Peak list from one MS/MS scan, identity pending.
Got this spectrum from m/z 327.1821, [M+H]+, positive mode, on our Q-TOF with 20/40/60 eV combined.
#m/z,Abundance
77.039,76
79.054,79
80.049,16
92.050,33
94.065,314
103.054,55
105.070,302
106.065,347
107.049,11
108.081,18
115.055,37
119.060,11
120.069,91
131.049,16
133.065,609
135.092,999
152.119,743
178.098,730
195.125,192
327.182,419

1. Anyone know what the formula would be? C18H22N4O2
2. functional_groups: phenol; aniline nitrogen; urea; benzene ring; pyridine
3. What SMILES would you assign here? N(C)(C)c1cccc(CNC(=O)NC2CCc3c(O)cccc32)n1
